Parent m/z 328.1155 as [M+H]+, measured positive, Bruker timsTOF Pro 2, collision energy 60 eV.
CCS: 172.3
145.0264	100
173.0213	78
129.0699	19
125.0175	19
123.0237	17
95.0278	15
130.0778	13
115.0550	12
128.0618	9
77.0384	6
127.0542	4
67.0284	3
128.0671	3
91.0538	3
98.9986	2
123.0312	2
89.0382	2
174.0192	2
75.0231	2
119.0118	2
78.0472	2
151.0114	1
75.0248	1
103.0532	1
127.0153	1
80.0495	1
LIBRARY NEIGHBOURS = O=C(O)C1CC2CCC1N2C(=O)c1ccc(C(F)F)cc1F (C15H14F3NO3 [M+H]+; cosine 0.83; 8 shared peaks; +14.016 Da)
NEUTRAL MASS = 327.1082
FORMULA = C16H16F3NO3
FRAGMENTS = 173.0213 C8H4F3O+; 145.0264 C7H4F3+; 123.0237 C7H4FO+; 95.0278 C6H4F+; 77.0384 C6H5+
DIAGNOSTIC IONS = 91.0538 = benzyl/tropylium; 77.0384 = phenyl
RDBE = 8
SMILES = C1CN(C(=O)c2ccc(C(F)F)cc2F)C2CCCC12C(=O)O
